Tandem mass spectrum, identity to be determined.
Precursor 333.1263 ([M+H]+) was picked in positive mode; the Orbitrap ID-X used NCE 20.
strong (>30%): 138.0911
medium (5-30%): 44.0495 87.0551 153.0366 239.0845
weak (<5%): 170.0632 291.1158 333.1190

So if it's [M+H]+, the molecule itself is 333.1263 - 1.0073 = 332.1190 Da.
Candidates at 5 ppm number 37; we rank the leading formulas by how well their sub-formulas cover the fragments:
C12H21ClN6OS +1.3 ppm, 100%
C17H20N2O3S -1.3 ppm, 100%
C11H21N6O2PS +1.8 ppm, 100%
C10H17FN8O2S +3.3 ppm, 100%
Parsimony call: C17H20N2O3S (-1.3 ppm, RDBE 9) beats C12H21ClN6OS, which covers the fragments equally but needs more heteroatom kinds.
Which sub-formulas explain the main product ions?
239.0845 C11H15N2O2S+, loss of C6H6O
170.0632 C8H12NOS+, loss of C9H9NO2
153.0366 C8H9OS+, loss of C9H12N2O2
138.0911 C8H12NO+, loss of C9H9NO2S
87.0551 C3H7N2O+, loss of C14H14O2S
44.0495 C2H6N+, loss of C15H15NO3S
Likely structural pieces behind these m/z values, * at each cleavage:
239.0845 *CCNC(=O)NCCc1ccc(C(C)=O)s1
170.0632 *NCCc1ccc(C(C)=O)s1
153.0366 *CCc1ccc(C(C)=O)s1
138.0911 *NCCOc1ccccc1
Candidate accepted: CC(=O)c1ccc(CCNC(=O)NCCOc2ccccc2)s1, C17H20N2O3S.
